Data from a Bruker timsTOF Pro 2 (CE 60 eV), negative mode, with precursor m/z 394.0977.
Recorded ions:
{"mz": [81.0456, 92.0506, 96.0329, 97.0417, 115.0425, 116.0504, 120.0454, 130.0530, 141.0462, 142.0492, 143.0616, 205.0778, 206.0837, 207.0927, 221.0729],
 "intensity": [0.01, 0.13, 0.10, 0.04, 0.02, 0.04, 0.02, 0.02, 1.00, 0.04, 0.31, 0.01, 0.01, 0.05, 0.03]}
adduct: [M-H]-
formula: C19H17N5O3S
smiles: Cc1cc(Oc2ccc(NS(=O)(=O)c3cnn(-c4ccccc4)c3)cc2)n[nH]1
